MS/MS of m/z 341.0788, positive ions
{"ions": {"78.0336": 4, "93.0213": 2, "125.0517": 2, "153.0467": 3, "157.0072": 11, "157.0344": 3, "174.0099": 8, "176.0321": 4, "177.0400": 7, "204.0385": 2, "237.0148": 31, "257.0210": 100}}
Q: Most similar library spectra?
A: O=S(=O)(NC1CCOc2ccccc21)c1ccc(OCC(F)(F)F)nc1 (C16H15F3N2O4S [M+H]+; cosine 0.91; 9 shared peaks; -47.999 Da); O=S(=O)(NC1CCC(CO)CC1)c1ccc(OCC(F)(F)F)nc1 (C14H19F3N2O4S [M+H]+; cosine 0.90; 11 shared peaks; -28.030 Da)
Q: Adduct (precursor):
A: [M+H]+
Q: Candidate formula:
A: C12H15F3N2O4S
Q: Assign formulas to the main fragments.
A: 257.0210 C7H8F3N2O3S+, 176.0321 C7H5F3NO+, 174.0099 C5H6N2O3S+, 78.0336 C5H4N+
Q: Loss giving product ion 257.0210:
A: C5H8O
Q: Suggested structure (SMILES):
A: O=S(=O)(NC1(CO)CCC1)c1ccc(OCC(F)(F)F)nc1
Q: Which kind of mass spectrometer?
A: Bruker timsTOF Pro 2
Q: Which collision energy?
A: 40 eV
Q: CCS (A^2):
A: 173.6
